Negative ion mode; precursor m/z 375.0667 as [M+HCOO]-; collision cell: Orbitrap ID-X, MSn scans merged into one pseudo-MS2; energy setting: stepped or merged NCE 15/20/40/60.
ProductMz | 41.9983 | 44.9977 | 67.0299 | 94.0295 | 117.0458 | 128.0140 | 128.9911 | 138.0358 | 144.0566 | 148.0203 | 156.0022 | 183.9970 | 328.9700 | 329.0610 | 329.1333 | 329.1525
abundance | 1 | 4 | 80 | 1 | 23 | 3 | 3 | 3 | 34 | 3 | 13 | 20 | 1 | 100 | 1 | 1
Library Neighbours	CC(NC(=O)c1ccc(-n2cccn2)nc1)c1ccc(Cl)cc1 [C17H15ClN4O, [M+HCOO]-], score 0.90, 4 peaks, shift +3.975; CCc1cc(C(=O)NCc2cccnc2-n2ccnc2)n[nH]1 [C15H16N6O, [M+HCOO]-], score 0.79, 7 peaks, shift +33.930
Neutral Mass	330.0684
Candidate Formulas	C16H12ClFN4O (+0.4 ppm), C14H19O5PS (-1.8 ppm), C14H8F2N6O2 (+2.5 ppm), C13H13ClF2N4O2 (-3.1 ppm), C10H16F2N2O6S (-3.7 ppm); 44 CHNOPSFCl formulas within 5 ppm
Formula	C16H12ClFN4O
Smiles	O=C(NCc1ccc(F)c(Cl)c1)c1ccc(-n2cccn2)nc1
